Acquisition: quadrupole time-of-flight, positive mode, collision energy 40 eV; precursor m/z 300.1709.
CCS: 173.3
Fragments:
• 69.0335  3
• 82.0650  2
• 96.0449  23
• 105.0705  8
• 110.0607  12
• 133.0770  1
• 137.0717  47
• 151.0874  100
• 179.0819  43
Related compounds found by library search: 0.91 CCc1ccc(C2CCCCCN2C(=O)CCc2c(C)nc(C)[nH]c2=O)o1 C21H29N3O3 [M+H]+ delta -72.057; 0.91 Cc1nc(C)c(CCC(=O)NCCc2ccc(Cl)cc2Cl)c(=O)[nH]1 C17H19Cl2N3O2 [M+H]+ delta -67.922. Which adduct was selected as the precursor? [M+H]+. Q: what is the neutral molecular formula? C17H21N3O2. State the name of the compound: 3-(2,4-dimethyl-6-oxo-1,6-dihydropyrimidin-5-yl)-N-(2-phenylethyl)propanamide. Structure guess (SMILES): Cc1nc(C)c(CCC(=O)NCCc2ccccc2)c(=O)[nH]1.
